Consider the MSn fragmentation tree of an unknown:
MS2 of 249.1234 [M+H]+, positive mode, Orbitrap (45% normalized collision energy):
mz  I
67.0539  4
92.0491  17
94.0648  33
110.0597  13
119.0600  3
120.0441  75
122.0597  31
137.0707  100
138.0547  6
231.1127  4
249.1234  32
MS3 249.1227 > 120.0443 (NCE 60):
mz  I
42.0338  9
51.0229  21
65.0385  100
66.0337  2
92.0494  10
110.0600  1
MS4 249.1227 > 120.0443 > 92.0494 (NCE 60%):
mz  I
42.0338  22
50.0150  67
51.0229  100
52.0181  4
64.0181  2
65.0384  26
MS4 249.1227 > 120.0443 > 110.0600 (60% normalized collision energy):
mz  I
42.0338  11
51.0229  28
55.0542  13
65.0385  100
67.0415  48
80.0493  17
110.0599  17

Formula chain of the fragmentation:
C13H17N2O3+ -(C6H11NO2)-> C7H6NO+ -(CO)-> C6H6N+
Q: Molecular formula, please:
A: C13H16N2O3
Q: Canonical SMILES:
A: Cc1ccc(C(=O)NC2CCC(C(=O)O)C2)cn1
